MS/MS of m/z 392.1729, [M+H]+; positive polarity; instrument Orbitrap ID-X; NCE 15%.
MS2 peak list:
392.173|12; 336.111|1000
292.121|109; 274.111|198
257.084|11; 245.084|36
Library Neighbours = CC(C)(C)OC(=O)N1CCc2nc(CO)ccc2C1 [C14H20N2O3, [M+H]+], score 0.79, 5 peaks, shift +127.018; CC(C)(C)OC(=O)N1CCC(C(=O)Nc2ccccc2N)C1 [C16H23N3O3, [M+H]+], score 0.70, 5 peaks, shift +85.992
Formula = C20H26ClN3O3
Smiles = CC(C)(C)OC(=O)N1CCC(C(C)(O)c2ccc3cnc(Cl)cc3n2)CC1
